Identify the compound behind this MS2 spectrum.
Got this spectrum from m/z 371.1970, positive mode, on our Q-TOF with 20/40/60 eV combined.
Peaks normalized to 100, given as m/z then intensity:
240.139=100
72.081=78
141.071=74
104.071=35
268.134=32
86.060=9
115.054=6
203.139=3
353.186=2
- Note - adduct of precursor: [M+H]+
- What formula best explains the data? C21H26N2O4
- Structure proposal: c12ccccc1cc(CC(=O)NC(C(=O)NCC(C)C(=O)O)C(C)C)cc2
